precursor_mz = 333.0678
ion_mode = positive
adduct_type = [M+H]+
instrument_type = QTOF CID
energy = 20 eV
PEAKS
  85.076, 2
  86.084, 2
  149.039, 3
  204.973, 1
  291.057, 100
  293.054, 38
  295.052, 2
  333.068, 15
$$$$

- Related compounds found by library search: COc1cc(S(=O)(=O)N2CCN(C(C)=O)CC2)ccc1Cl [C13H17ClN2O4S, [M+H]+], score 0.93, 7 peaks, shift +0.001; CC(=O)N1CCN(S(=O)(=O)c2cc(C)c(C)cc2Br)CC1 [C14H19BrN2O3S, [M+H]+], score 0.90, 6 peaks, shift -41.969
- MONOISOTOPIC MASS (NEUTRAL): 332.0598
- Formula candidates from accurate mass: C13H17ClN2O4S (+2.3 ppm), C16H14Cl2N4 (+2.9 ppm), C9H16ClF2N4O3P (-3.4 ppm); 103 CHNOPSFCl formulas within 10 ppm
- Give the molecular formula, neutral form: C13H17ClN2O4S
- Main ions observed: 291.057 C11H16ClN2O3S+
- Annotation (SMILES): COc1ccc(Cl)cc1S(=O)(=O)N1CCN(C(C)=O)CC1
